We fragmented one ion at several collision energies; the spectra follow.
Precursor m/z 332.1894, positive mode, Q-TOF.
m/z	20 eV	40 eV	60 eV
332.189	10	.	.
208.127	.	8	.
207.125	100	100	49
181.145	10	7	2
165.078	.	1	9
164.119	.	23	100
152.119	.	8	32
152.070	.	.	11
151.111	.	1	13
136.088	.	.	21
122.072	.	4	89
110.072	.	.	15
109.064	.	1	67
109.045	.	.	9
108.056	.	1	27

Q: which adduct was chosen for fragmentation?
[M+H]+
Peak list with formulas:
207.125 C10H15N4O+; 181.145 C9H17N4+; 152.070 C6H8N4O+; 110.072 C5H8N3+
Molecular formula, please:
C17H22FN5O
Structure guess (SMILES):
O=C(NCCc1nnc2n1CCCCC2)NCc1ccccc1F
